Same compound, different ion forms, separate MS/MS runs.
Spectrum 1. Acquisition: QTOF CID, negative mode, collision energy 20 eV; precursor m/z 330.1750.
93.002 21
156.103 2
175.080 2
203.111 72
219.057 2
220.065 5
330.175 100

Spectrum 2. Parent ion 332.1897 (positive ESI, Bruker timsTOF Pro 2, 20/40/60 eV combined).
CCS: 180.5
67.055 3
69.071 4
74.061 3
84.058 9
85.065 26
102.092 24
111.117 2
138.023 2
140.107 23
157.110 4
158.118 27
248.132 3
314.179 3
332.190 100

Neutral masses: 331.1823 from 330.1750 as [M-H]-, 331.1824 from 332.1897 as [M+H]+.
formula	C16H29NO4S
fragments	from the [M+H]+ precursor, 158.118 C8H16NO2+, 140.107 C8H14NO+, 102.092 C5H12NO+, 85.065 C5H9O+, 84.058 C5H8O+
smiles	CC(C(=O)NCC1CCCO1)S(=O)(=O)C1CCC(C)(C)CC1
